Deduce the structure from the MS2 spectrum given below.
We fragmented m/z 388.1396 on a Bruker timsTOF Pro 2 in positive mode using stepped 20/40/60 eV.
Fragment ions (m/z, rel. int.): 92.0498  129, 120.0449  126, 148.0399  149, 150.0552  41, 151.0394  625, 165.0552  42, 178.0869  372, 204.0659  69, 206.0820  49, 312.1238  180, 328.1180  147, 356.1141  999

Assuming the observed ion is [M+H]+, M is 388.1396 - 1.0073 = 387.1323 Da.
110 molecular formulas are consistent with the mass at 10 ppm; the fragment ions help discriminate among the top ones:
C20H21NO7 +1.3 ppm, 100%
C18H23F2NO4S +1.9 ppm, 100%
C21H17N5O3 -2.1 ppm, 95%
C15H22ClN5O5 +3.6 ppm, 100%
Parsimony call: C20H21NO7 (+1.3 ppm, RDBE 11) beats C15H22ClN5O5, which covers the fragments equally but needs more heteroatom kinds.
Top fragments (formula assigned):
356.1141 C19H18NO6+, loss of methanol (CH4O)
312.1238 C18H18NO4+, loss of C2H4O3
178.0869 C10H12NO2+, loss of C10H10O5
151.0394 C8H7O3+, loss of C12H15NO4
148.0399 C8H6NO2+, loss of C12H16O5
The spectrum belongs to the C20H21NO7 compound COC(=O)c1ccc(OC)cc1OCC(=O)Nc1ccc2c(c1)OCCCO2.
